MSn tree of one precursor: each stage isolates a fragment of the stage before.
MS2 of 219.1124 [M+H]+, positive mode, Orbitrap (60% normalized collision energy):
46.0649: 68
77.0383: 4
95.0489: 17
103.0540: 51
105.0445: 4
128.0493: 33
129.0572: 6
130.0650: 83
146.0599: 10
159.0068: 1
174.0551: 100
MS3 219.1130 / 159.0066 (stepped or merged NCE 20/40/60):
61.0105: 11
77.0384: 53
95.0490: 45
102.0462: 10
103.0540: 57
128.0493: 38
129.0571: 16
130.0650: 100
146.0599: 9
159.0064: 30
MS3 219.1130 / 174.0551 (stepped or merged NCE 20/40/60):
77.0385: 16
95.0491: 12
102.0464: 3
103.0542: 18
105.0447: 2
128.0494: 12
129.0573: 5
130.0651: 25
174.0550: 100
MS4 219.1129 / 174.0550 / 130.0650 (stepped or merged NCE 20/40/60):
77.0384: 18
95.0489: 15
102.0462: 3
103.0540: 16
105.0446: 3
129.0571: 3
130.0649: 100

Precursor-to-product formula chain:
C12H15N2O2+, minus C2H7N gives C10H8NO2+, minus CO2 gives C9H8N+
1. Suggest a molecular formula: C12H14N2O2
2. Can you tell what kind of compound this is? Organoheterocyclic compounds / Indoles and derivatives
3. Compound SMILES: CN(C)Cc1c[nH]c2ccc(C(=O)O)cc12
